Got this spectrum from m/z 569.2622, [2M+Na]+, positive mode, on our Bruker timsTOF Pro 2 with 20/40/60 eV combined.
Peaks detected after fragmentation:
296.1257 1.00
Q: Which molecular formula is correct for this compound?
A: C16H19NO3
Q: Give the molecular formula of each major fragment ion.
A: 296.1257 C16H19NNaO3+
